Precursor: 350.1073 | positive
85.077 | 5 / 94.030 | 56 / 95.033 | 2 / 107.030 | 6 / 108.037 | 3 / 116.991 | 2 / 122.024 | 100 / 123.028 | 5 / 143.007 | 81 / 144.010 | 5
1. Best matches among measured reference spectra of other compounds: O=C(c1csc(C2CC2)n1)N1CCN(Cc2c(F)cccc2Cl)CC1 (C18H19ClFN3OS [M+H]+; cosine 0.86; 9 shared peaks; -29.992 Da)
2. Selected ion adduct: [M+H]+
3. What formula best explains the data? C17H17ClFN3O2
4. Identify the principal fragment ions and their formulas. 143.007 C7H5ClF+; 122.024 C6H4NO2+; 107.030 C7H4F+; 85.077 C4H9N2+
5. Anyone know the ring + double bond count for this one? 10
6. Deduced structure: O=C(c1ccc(=O)[nH]c1)N1CCN(Cc2cc(Cl)ccc2F)CC1
7. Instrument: Bruker timsTOF Pro 2
8. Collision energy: 60 eV
9. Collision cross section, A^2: 185.5
